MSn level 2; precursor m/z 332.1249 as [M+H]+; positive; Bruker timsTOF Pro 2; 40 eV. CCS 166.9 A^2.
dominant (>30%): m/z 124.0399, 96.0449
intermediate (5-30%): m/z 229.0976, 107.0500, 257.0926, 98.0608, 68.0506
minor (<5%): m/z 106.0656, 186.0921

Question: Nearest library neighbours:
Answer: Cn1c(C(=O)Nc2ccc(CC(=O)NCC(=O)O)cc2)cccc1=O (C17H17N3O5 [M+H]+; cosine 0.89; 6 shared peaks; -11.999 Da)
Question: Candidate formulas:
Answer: C8H19ClFN7O4 (+1.6 ppm), C16H17N3O5 (+2.4 ppm), C14H22FN3OS2 (-3.7 ppm), C10H18N7O4P (+5.5 ppm); 57 CHNOPSFCl formulas within 10 ppm
Question: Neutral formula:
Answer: C16H17N3O5
Question: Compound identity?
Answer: 2-{2-[4-(2,4-dimethyl-1,3-oxazole-5-amido)phenyl]acetamido}acetic acid
Question: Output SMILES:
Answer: Cc1nc(C)c(C(=O)Nc2ccc(CC(=O)NCC(=O)O)cc2)o1
